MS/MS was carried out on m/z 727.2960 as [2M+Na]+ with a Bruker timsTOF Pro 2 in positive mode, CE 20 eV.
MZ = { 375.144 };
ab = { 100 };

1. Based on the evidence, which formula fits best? C19H20N4O3
